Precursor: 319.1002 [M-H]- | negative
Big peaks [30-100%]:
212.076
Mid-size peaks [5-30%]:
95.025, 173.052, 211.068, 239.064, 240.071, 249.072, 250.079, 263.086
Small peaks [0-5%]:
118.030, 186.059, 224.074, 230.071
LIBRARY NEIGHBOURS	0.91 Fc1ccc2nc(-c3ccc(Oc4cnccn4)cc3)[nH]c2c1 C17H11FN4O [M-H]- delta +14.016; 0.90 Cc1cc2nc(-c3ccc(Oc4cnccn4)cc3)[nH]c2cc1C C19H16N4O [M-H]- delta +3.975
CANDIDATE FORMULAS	C18H13FN4O (+0.4 ppm), C10H14F6N4O (+0.9 ppm), C12H17F5O4 (+8.7 ppm); 59 CHNOPSFCl formulas within 10 ppm
FORMULA	C18H13FN4O
PRECURSOR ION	C18H12FN4O-
FRAGMENTS	240.071 C14H9FN2O-; 239.064 C14H8FN2O-; 212.076 C13H9FN2-; 211.068 C13H8FN2-; 95.025 C4H3N2O-
SMILES	Cc1cc(F)c2[nH]c(-c3ccc(Oc4cnccn4)cc3)nc2c1
INSTRUMENT	Bruker timsTOF Pro 2
COLLISION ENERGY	60 eV
CCS	180.2
